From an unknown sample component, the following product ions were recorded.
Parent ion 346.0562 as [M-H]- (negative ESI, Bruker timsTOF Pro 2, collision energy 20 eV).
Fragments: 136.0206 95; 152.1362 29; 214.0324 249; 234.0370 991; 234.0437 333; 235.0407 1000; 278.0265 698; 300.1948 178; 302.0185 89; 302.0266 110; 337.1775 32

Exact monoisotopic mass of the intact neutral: 347.0648
Write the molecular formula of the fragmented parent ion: C14H12ClF3N3O2-
Label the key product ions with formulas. 234.0437 C11H9ClN3O-
Ion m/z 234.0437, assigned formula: C11H9ClN3O-
Which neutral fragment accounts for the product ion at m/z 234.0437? C3H3F3O
Molecular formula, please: C14H13ClF3N3O2
RDB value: 8
Groups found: amide; alcohol; benzene ring; pyrazole; trifluoromethyl; aryl chloride
SMILES: Cn1cc(C(=O)NC(CO)C(F)(F)F)c(-c2ccccc2Cl)n1
Compound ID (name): 3-(2-chlorophenyl)-1-methyl-N-(1,1,1-trifluoro-3-hydroxypropan-2-yl)-1H-pyrazole-4-carboxamide
